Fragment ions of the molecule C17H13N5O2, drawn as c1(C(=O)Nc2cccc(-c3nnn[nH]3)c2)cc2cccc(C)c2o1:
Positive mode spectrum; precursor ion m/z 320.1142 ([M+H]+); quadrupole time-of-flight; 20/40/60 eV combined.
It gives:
• (159.0446, 100) C10H7O2+
• (103.0546, 55) C8H7+
• (292.1085, 55)
• (133.0649, 16) C9H9O+
• (77.0388, 12) C6H5+
• (105.0701, 12) C8H9+
• (90.0343, 10) C6H4N+
• (320.1142, 9) C17H14N5O2+
• (117.0451, 9)
• (132.0557, 7)
• (105.0450, 5)
CCS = 181.7
